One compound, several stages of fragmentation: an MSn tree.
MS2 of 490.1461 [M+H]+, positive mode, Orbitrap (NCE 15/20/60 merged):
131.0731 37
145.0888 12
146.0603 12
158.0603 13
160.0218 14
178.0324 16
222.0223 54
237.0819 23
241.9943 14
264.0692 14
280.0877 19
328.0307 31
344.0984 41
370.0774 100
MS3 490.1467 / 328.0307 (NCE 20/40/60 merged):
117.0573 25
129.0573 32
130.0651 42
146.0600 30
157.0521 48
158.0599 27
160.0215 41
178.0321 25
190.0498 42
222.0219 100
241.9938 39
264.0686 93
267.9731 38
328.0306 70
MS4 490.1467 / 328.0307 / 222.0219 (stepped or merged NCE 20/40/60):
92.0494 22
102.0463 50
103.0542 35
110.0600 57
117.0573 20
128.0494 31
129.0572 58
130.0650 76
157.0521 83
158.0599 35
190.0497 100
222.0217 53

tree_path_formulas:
C23H28N3O5S2+, minus C10H14N2 gives C13H14NO5S2+
{"formula": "C23H27N3O5S2", "smiles": "CCCS(=O)(=O)c1c(S(=O)(=O)CCC)c2c(C)cccn2c1C(=O)NN=Cc1ccccc1"}
